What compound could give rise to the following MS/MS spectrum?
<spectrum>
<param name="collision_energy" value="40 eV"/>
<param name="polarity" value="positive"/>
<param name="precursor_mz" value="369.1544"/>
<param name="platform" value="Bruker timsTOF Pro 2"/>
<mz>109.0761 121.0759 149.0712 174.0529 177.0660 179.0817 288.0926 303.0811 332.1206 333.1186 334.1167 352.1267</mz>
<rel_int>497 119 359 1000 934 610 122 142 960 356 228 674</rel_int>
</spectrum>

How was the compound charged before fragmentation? [M+H]+. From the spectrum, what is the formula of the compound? C17H19F3N4O2. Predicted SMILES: CCc1n[nH]c(=O)c(C(=O)Nc2cc(CN)cc(C(F)(F)F)c2)c1CC.
